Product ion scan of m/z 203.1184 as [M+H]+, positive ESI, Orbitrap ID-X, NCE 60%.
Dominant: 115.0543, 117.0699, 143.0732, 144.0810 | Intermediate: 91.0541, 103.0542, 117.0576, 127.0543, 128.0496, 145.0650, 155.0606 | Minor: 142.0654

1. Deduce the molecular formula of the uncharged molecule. C12H14N2O
2. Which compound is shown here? N-Acetyltryptamine
3. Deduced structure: CC(=O)NCCc1c[nH]c2ccccc12
